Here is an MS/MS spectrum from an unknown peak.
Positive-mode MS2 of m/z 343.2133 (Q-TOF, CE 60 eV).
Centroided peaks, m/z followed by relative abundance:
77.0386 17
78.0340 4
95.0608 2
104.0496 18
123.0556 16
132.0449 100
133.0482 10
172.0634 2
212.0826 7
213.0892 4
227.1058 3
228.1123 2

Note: [M+H]+ assumed; M = 343.2133 - 1.0073 = 342.2060 Da.
Mass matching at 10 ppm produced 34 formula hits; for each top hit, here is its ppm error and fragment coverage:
C12H26N10S -0.7 ppm, 91%
C19H26N4O2 +1.3 ppm, 95%
C14H27ClN8 +3.8 ppm, 92%
C15H22N10 +9.2 ppm, 95%
C19H26N4O2 and C15H22N10 tie on the fragments. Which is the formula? C19H26N4O2 (+1.3 ppm, RDBE 9).
Fragment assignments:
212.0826 C12H10N3O+, loss of C7H17NO
132.0449 C8H6NO+, loss of C11H21N3O
123.0556 C6H7N2O+, loss of C13H20N2O
104.0496 C7H6N+, loss of C12H21N3O2
78.0340 C5H4N+, loss of C14H23N3O2
77.0386 C6H5+, loss of C13H22N4O2; phenyl
Observed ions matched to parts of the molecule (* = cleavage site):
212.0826 *c1cccc(NC(=O)c2cc(C)nn2C)c1
132.0449 *Cc1cccc(NC(*)=O)c1
123.0556 *C(=O)c1cc(C)nn1C
104.0496 *Cc1cccc(N*)c1
Conclusion: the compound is Cc1cc(C(=O)Nc2cccc(CN3CCC(CO)CC3)c2)n(C)n1, formula C19H26N4O2.
